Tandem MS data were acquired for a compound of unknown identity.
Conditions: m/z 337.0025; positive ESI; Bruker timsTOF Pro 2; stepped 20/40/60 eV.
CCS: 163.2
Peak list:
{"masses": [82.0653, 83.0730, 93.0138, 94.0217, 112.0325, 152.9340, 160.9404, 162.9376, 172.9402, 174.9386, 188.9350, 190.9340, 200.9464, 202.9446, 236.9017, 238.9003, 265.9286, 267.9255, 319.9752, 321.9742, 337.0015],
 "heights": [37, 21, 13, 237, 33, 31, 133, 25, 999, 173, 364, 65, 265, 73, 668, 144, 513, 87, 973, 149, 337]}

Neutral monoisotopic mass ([M+H]+): 337.0025 - 1.0073 = 335.9952 Da
The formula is C11H14BrFN2O2S (+2.6 ppm, RDBE 5).
My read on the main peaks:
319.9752 C11H12BrFNO2S+, loss of ammonia (H3N)
265.9286 C7H6BrFNO2S+, loss of C4H9N
236.9017 C6H3BrFO2S+, loss of C5H12N2
172.9402 C6H3BrF+, loss of C5H12N2O2S
94.0217 C6H3F+, loss of C5H12BrN2O2S
Here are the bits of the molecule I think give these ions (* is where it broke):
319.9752 *C1CCN(S(=O)(=O)c2ccc(F)cc2Br)CC1
236.9017 *S(=O)(=O)c1ccc(F)cc1Br
172.9402 *c1ccc(F)cc1Br
94.0217 *c1ccc(F)cc1*
Note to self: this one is NC1CCN(S(=O)(=O)c2ccc(F)cc2Br)CC1, C11H14BrFN2O2S.
